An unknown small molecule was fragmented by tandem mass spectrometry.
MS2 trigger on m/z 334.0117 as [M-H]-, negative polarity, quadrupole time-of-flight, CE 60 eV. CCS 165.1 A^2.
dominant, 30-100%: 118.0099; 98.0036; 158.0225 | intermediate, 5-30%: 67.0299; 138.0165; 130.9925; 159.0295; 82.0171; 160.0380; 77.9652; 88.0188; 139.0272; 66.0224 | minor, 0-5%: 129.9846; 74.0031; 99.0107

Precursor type [M-H]-; M(neutral) = 334.0117 + 1.0073 = 335.0190 Da.
With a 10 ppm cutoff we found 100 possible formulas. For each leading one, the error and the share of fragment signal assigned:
C11H8F3N3O4S +0.6 ppm, 100%
C12H12F2NO4PS -0.9 ppm, 100%
C15H14NO2PS2 -4.1 ppm, 100%
The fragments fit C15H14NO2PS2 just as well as C11H8F3N3O4S, but the true formula is C11H8F3N3O4S (+0.6 ppm, RDBE 8).
Explaining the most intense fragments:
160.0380 C7H5F3N-, loss of C4H2N2O4S
158.0225 C7H3F3N-, loss of C4H4N2O4S
138.0165 C7H2F2N-, loss of C4H5FN2O4S
130.9925 C3H3N2O2S-, loss of C8H4F3NO2
129.9846 C3H2N2O2S-, loss of C8H5F3NO2
88.0188 C6H2N-, loss of C5H5F3N2O4S
77.9652 NO2S-, loss of C11H7F3N2O2
67.0299 C3H3N2-, loss of C8H4F3NO4S
66.0224 C3H2N2-, loss of C8H5F3NO4S
Assigned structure O=C(O)c1cc(NS(=O)(=O)c2cn[nH]c2)cc(C(F)(F)F)c1; molecular formula C11H8F3N3O4S.
